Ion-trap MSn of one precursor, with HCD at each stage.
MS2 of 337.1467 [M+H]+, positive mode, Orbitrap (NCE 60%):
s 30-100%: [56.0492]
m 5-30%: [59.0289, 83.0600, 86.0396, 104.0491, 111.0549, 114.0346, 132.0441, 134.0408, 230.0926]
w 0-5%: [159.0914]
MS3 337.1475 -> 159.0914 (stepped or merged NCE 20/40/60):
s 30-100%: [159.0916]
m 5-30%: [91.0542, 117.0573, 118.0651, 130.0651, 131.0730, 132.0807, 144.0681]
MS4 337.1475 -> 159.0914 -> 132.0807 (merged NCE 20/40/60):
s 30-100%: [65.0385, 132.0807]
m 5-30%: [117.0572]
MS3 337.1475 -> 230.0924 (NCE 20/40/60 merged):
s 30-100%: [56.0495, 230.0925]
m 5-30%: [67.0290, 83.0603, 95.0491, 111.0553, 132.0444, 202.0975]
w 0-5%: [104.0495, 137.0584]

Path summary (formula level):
C16H19F2N4O2+ -(C6H8F2N2O2)-> C10H11N2+ -(CHN)-> C9H10N+
C16H19F2N4O2+ -(C4H7F2N)-> C12H12N3O2+
1. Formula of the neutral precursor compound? C16H18F2N4O2
2. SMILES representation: Cc1c(NC(=O)N2CCC(F)(F)C2)c(=O)n(-c2ccccc2)n1C
